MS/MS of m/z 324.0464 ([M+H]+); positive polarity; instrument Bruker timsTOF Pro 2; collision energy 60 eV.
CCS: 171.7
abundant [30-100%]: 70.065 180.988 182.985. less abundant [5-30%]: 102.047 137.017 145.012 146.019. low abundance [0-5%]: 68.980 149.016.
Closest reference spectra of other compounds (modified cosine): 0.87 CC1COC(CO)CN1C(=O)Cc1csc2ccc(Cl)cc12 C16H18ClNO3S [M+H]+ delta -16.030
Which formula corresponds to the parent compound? C15H14ClNO3S
Deduce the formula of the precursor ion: C15H15ClNO3S+
Assign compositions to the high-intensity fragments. 180.988 C9H6ClS+; 146.019 C9H6S+; 145.012 C9H5S+; 70.065 C4H8N+
Proposed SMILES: O=C(O)C1CCCN1C(=O)Cc1csc2ccc(Cl)cc12
